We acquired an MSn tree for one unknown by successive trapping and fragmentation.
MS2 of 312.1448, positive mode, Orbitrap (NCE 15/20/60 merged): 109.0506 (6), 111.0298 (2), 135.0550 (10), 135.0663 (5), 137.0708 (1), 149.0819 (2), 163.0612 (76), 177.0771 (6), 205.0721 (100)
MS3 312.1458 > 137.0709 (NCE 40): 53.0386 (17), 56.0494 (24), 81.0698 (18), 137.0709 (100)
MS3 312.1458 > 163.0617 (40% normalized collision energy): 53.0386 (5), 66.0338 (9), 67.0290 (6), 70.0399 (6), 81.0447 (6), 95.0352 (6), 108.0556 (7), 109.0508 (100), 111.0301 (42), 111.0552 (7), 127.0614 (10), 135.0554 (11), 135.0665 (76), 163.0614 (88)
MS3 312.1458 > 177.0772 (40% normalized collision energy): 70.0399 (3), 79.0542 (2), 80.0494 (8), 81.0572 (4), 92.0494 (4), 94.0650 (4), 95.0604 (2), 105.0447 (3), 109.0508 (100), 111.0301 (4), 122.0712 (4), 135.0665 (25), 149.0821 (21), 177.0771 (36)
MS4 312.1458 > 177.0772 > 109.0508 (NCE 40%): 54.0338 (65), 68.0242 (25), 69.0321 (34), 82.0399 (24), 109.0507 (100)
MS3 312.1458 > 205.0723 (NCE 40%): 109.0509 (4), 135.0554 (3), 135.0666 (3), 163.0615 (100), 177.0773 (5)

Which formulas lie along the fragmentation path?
C16H18N5O2+ -(C9H11NO)-> C7H7N4O+
C16H18N5O2+ -(C8H9NO)-> C8H9N4O+ -(C4H4O)-> C4H5N4+
C16H18N5O2+ -(C7H9N)-> C9H9N4O2+
Question: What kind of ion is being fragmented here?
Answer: [M+H]+
Question: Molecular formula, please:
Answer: C16H17N5O2
Question: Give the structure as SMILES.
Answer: O=C(CCc1c(C)nc2nc[nH]n2c1=O)Nc1ccc(C)cc1
